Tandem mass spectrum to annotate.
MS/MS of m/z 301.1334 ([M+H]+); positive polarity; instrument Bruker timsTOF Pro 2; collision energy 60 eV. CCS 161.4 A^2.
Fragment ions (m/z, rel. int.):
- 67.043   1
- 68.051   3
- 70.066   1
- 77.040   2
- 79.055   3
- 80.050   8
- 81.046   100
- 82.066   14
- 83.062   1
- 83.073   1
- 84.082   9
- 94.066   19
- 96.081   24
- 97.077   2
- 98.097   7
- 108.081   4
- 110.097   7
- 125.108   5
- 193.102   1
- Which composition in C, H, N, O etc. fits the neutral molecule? C12H20N4O3S
- SMILES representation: CS(=O)(=O)NCC1CCCN(C(=O)Cn2cccn2)C1
